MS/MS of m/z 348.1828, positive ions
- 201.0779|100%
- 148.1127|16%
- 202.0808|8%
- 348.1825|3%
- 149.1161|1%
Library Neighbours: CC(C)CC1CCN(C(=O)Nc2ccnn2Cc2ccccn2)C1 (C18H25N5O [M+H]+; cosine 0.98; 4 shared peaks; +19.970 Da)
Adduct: [M+H]+
Formula: C20H21N5O
Fragments: 201.0779 C10H9N4O+, 148.1127 C10H14N+
Smiles: O=C(Nc1ccnn1Cc1ccccn1)N1CCC(c2ccccc2)C1
Instrument: Bruker timsTOF Pro 2
Collision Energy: 20 eV
Ccs: 187.7
